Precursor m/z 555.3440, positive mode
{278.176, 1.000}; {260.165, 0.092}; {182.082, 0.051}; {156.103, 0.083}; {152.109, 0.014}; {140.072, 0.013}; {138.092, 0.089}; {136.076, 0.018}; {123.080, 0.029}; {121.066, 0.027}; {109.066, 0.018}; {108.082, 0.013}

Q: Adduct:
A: [2M+H]+
Q: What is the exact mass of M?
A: 277.1678
Q: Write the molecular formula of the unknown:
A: C16H23NO3
Q: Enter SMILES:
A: O=C(O)C1CC12CCN(C(=O)CC1=CCCCC1)CC2
Q: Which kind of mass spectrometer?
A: Bruker timsTOF Pro 2
Q: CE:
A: 20/40/60 eV combined
Q: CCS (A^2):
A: 236.4
